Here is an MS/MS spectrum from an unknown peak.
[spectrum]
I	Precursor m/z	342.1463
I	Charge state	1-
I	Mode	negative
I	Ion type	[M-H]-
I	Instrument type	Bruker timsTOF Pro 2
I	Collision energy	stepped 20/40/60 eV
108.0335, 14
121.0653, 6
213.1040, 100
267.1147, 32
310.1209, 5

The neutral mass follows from [M-H]- as 342.1463 + 1.0073 = 343.1536 Da.
A 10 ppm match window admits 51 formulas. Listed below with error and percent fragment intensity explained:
C11H21N9O2S -0.9 ppm, 100%
C18H21N3O4 +1.1 ppm, 100%
C16H26NO5P -3.7 ppm, 100%
C12H22N7O3P +4.1 ppm, 100%
Result: C18H21N3O4 (+1.1 ppm, RDBE 10). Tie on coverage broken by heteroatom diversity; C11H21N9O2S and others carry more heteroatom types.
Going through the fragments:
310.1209 C17H16N3O3-, loss of methanol (CH4O)
267.1147 C16H15N2O2-, loss of C2H5NO2
213.1040 C13H13N2O-, loss of C5H7NO3
121.0653 C8H9O-, loss of C10H11N3O3
108.0335 C5H4N2O-, loss of C13H16NO3
Final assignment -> methyl N-(2-{[2-(2,3-dimethylphenoxy)pyridin-3-yl]carbamoyl}ethyl)carbamate, C18H21N3O4, COC(=O)NCCC(=O)Nc1cccnc1Oc1cccc(C)c1C
